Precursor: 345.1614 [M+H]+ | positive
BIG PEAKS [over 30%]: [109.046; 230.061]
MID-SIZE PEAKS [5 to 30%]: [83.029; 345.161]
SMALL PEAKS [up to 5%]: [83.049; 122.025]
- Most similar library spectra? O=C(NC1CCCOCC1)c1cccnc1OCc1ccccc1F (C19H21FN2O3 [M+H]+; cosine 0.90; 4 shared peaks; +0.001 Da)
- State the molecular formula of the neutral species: C19H21FN2O3
- Which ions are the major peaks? 230.061 C13H9FNO2+, 109.046 C7H6F+
- What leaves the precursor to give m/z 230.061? C6H13NO
- Structure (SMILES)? CN(CC1CCOC1)C(=O)c1cccnc1OCc1ccccc1F
- Identified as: 2-[(2-fluorophenyl)methoxy]-N-methyl-N-[(oxolan-3-yl)methyl]pyridine-3-carboxamide
- Instrument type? Bruker timsTOF Pro 2
- Which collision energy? 20/40/60 eV combined
- CCS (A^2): 175.8
